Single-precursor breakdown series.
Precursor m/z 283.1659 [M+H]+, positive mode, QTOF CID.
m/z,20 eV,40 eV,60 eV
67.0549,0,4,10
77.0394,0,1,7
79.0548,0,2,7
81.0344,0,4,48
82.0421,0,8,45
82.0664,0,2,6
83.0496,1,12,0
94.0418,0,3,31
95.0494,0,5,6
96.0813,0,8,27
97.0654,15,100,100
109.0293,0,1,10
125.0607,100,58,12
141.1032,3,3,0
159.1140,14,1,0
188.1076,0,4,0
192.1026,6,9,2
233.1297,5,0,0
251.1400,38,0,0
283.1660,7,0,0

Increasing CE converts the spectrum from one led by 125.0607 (C7H9O2+) to one led by 97.0654 (C6H9O+).
FRAGMENTS: 251.1400 C13H19N2O3+, 159.1140 C7H15N2O2+, 125.0607 C7H9O2+, 109.0293 C6H5O2+, 97.0654 C6H9O+, 96.0813 C6H10N+, 94.0418 C6H6O+, 83.0496 C5H7O+
FORMULA: C14H22N2O4
SMILES: COCc1ccc(CN2CCCC(O)(CC(N)=O)C2)o1
